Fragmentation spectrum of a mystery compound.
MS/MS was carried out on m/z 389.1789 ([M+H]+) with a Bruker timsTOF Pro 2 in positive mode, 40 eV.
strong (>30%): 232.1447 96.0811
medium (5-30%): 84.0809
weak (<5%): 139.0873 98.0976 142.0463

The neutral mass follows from [M+H]+ as 389.1789 - 1.0073 = 388.1716 Da.
Elemental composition C20H22F2N4O2 (+1.4 ppm, RDBE 11), picked from 100 formulas within 10 ppm.
Candidate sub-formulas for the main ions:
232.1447 C13H18N3O+, loss of C7H5F2NO
96.0811 C6H10N+, loss of C14H13F2N3O2
84.0809 C5H10N+, loss of C15H13F2N3O2; tetrahydropyridinium (piperidine type)
Cleavage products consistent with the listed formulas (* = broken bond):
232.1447 *C1CCCCN1CC(=O)NCc1cccnc1
96.0811 *CN1CCCCC1*
84.0809 *C1CCCCN1*
This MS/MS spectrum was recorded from O=C(CN1CCCCC1C(=O)Nc1cc(F)cc(F)c1)NCc1cccnc1, which has the formula C20H22F2N4O2.
